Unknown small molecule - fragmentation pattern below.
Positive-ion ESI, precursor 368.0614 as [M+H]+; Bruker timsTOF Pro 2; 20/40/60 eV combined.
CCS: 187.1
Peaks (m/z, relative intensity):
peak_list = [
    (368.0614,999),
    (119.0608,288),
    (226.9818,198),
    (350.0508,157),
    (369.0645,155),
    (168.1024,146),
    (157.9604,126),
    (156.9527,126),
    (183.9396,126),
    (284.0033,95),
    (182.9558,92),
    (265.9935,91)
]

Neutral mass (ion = [M+H]+): 368.0614 - 1.0073 = 367.0541 Da.
The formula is C15H18BrN3O3 (+2.6 ppm, RDBE 8).
Assign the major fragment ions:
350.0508 C15H17BrN3O2+, loss of water (H2O)
226.9818 C8H8BrN2O+, loss of C7H11NO2
168.1024 C9H14NO2+, loss of C6H5BrN2O
157.9604 C5H5BrN+, loss of C10H14N2O3
119.0608 C7H7N2+, loss of C8H12BrNO3
Possible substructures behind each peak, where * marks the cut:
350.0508 *CCC(CC*)N1CCC(NC(=O)c2ccncc2Br)C1=O
226.9818 *CC(*)NC(=O)c1ccncc1Br
168.1024 *C1CCN(C2CCOCC2)C1=O
157.9604 *c1ccncc1Br
The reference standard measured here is 3-bromo-N-[1-(oxan-4-yl)-2-oxopyrrolidin-3-yl]pyridine-4-carboxamide, C15H18BrN3O3, O1CCC(N2CCC(NC(=O)c3ccncc3Br)C2=O)CC1.
Heads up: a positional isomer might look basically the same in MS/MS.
